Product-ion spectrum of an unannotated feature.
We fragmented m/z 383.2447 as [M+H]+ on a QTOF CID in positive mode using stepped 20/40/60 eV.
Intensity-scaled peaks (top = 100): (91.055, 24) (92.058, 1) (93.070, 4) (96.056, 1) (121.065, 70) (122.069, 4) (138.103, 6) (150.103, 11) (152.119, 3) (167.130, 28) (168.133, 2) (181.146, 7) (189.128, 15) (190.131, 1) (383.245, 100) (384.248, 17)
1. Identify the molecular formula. C22H30N4O2
2. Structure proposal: COc1ccccc1C1(C(=O)NCc2nnc3n2CCCCC3)CCCCC1
3. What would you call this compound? 1-(2-methoxyphenyl)-N-({5H,6H,7H,8H,9H-[1,2,4]triazolo[4,3-a]azepin-3-yl}methyl)cyclohexane-1-carboxamide
